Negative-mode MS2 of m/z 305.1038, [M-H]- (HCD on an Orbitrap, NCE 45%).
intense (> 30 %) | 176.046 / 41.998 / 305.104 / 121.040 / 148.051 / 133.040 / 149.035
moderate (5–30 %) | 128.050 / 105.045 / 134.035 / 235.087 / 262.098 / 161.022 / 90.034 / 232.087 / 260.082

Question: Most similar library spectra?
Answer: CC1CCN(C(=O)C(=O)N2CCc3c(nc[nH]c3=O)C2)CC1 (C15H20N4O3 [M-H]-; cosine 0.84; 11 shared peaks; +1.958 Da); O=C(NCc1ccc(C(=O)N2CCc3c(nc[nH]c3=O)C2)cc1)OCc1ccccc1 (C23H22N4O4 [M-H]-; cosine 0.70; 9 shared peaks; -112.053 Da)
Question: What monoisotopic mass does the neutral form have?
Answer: 306.1117
Question: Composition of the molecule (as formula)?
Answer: C17H14N4O2
Question: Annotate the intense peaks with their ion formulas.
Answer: 176.046 C8H6N3O2-; 148.051 C7H6N3O-; 133.040 C7H5N2O-; 121.040 C6H5N2O-; 41.998 CNO-
Question: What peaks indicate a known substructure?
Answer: 41.998 = cyanate
Question: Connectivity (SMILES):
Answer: O=C(c1cncc2ccccc12)N1CCc2c(nc[nH]c2=O)C1
